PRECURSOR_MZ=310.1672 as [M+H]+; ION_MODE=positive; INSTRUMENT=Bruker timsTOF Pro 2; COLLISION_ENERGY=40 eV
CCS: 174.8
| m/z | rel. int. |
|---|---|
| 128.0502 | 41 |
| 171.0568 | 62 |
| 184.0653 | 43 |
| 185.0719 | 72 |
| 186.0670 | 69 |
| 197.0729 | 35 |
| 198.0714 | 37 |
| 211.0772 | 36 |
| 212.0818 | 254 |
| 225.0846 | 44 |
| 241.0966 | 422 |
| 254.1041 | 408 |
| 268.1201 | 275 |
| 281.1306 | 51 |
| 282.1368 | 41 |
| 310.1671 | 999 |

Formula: C17H19N5O
Smiles: Cn1nc(-c2nnc3n2CC(C)(C)CC3)c2ccccc2c1=O
